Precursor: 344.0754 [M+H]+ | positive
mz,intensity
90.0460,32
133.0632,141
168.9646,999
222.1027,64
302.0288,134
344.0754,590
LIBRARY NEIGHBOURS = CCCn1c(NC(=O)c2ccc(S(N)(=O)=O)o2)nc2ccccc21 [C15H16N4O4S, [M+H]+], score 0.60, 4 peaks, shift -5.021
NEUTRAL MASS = 343.0684
FORMULA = C17H18BrN3
NEUTRAL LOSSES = C3H6 (propene) to 302.0288
NAME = N-[(4-BROMOPHENYL)METHYL]-1-(PROPAN-2-YL)-1H-1,3-BENZODIAZOL-2-AMINE
SMILES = CC(C)n1c(NCc2ccc(Br)cc2)nc2ccccc21
INSTRUMENT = Orbitrap ID-X
COLLISION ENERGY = stepped or merged NCE 20/45/60
